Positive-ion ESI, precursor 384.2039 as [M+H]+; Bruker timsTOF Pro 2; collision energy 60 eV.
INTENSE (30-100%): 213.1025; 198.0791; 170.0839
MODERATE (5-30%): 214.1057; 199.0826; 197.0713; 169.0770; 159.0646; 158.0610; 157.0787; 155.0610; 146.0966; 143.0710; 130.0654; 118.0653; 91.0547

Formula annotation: C20H25N5O3. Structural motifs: amide, methoxy, benzene ring, pyrazole. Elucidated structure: CCc1c(C(=O)N(C)Cc2nc(CCOC)no2)cnn1-c1ccccc1C.
